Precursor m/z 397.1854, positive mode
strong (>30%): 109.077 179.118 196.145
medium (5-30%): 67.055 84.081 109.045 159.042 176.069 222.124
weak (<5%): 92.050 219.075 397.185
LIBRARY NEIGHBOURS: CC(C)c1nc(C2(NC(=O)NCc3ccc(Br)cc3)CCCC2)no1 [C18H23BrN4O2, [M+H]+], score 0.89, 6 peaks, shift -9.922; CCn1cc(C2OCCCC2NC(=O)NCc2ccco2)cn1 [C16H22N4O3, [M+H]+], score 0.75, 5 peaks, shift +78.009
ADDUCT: [M+H]+
FORMULA: C19H23F3N4O2
RDBE: 9
SMILES: c1(C(NC(=O)NC2(c3noc(C(C)C)n3)CCCC2)C(F)(F)F)ccccc1
INSTRUMENT: Bruker timsTOF Pro 2
COLLISION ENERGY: 20/40/60 eV combined
CCS: 189.1
